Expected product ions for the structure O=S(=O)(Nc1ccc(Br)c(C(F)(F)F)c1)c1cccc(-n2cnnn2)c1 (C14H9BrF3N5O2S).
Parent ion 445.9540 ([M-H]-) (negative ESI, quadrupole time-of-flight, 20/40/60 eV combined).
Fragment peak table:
116.0380:100 445.9543:54 417.9488:35 339.0298:17 274.0595:12 78.9192:5 236.9404:5 237.9484:5 115.0308:4 180.0012:4 338.0242:3 234.0462:2
